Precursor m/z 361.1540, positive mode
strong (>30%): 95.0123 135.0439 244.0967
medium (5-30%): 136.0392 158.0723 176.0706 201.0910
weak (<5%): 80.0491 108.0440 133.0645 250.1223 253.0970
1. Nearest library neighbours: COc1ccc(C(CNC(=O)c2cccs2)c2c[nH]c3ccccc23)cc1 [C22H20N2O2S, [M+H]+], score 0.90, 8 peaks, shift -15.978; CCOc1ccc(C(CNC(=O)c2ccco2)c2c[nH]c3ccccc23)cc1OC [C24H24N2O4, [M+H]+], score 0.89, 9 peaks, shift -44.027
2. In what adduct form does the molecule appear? [M+H]+
3. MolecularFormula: C22H20N2O3
4. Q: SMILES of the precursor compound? COc1ccc(C(CNC(=O)c2ccco2)c2c[nH]c3ccccc23)cc1
5. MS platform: Orbitrap ID-X
6. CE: stepped or merged NCE 15/20/60
